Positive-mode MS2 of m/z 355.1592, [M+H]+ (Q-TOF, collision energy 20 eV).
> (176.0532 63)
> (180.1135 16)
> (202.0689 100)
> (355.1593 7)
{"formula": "C19H22N4OS", "smiles": "Cc1nc(-c2ccccc2)sc1C(C)N(C)Cc1noc(C2CC2)n1"}
